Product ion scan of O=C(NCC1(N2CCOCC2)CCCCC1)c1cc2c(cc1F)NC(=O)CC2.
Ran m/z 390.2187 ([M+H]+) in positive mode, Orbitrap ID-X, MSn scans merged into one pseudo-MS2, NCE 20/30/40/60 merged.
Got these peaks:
# high [> 30 %]
192.046 [C10H7FNO2+], 303.150 [C17H20FN2O2+]
# mid [5–30 %]
88.076 [C4H10NO+], 95.085 [C7H11+], 109.045 [C7H6F+], 135.048 [C8H6FN+], 136.056 [C8H7FN+], 150.035 [C8H5FNO+], 164.051 [C9H7FNO+], 390.218 [C21H29FN3O3+]
# low [≤ 5 %]
67.054 [C5H7+], 122.040 [C7H5FN+]
